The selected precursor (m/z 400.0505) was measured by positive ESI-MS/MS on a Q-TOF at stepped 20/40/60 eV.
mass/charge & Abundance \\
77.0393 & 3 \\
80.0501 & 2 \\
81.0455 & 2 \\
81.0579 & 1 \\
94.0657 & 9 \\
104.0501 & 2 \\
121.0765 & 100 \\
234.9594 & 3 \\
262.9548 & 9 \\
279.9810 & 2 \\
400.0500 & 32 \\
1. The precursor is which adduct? [M+H]+
2. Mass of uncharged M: 399.0420
3. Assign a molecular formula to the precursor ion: C17H14ClF3N3OS+
4. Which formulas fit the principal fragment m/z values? 262.9548 C10H3ClF3OS+, 121.0765 C7H9N2+
5. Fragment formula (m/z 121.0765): C7H9N2+
6. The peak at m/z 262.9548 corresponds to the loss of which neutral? C7H11N3
7. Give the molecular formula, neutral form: C17H13ClF3N3OS
8. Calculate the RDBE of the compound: 11
9. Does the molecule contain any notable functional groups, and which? amide, benzene ring, thiophene, pyrazole, trifluoromethyl, aryl chloride
10. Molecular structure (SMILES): O=C(NC1CCc2cn[nH]c2C1)c1sc2cc(C(F)(F)F)ccc2c1Cl
